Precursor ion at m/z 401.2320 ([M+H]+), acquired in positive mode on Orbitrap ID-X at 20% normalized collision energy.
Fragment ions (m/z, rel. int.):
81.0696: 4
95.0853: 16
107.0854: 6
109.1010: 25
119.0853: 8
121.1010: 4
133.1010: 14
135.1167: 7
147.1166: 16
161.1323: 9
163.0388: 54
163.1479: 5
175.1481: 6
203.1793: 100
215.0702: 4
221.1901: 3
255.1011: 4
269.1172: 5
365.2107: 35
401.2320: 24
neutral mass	400.2250
candidate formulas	C22H34F2O2S (-0.1 ppm), C24H32O5 (-0.6 ppm), C19H33ClN4O3 (+1.5 ppm), C25H33FOS (+2.8 ppm), C15H26F2N10O (-3.0 ppm); 33 CHNOPSFCl formulas within 5 ppm
formula	C24H32O5
np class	Shikimates and Phenylpropanoids > Coumarins > Simple coumarins
name	7-[(2,6-dihydroxy-2,5,5,8a-tetramethyl-3,4,4a,6,7,8-hexahydro-1H-naphthalen-1-yl)methoxy]chromen-2-one
smiles	CC1(O)CCC2C(C)(C)C(O)CCC2(C)C1COc1ccc2ccc(=O)oc2c1
main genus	Ferula
